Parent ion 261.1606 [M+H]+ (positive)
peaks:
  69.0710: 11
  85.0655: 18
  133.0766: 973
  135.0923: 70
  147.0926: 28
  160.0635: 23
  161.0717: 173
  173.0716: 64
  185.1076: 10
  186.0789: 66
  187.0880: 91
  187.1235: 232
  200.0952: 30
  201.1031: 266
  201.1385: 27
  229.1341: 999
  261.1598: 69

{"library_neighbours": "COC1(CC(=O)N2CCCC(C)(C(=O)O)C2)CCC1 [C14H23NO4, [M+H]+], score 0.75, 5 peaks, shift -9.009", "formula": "C15H20N2O2", "fragments": "229.1341 C14H17N2O+, 201.1031 C12H13N2O+, 187.1235 C12H15N2+, 161.0717 C9H9N2O+, 133.0766 C8H9N2+", "groups": "amide; methoxy; aniline nitrogen; benzene ring", "smiles": "COC1(CC(=O)Nc2ccc3c(c2)CCN3)CCC1", "name": "N-(2,3-dihydro-1H-indol-5-yl)-2-(1-methoxycyclobutyl)acetamide", "instrument": "Bruker timsTOF Pro 2", "collision_energy": "20 eV"}
